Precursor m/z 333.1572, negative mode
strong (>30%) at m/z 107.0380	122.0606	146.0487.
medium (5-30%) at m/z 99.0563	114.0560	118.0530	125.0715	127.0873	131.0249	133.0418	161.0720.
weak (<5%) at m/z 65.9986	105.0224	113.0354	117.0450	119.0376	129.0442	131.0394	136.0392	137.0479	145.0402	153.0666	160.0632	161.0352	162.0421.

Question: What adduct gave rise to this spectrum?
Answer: [M-H]-
Question: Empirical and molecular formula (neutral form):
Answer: C16H22N4O4
Question: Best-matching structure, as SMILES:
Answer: CNC(=O)C1CCCN1C(=O)CNC(=O)c1cc(C)nc(OC)c1
Question: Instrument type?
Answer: Bruker timsTOF Pro 2
Question: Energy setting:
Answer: 60 eV
Question: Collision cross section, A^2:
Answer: 184.3
